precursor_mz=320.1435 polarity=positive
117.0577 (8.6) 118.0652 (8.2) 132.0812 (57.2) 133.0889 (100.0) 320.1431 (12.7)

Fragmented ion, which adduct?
[M+H]+
Provide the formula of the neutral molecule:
C16H21N3O2S
Name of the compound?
7-methyl-1-{[1-(2-methylpropyl)-1H-imidazol-4-yl]sulfonyl}-2,3-dihydro-1H-indole
Top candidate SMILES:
Cc1cccc2c1N(S(=O)(=O)c1cn(CC(C)C)cn1)CC2
Instrument:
Bruker timsTOF Pro 2
CE:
20/40/60 eV combined
CCS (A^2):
172.0
